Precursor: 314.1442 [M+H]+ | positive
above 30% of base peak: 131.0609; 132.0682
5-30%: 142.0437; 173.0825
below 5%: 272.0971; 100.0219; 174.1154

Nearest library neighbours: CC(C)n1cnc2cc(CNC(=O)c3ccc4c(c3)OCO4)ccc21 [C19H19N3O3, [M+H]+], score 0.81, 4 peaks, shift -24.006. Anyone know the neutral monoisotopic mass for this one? 313.1361. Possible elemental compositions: C16H19N5S (+2.6 ppm), C10H21F2N5O2S (-4.7 ppm), C13H15N9O (-9.7 ppm), C16H16FN5O (+9.7 ppm); 32 CHNOPSFCl formulas within 10 ppm. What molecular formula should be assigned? C16H19N5S. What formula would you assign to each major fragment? 272.0971 C13H14N5S+; 142.0437 C5H8N3S+; 132.0682 C8H8N2+; 131.0609 C8H7N2+. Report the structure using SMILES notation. CC(C)n1cnc2ccc(CNc3nc(C4CC4)ns3)cc21. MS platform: Bruker timsTOF Pro 2. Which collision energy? 40 eV.
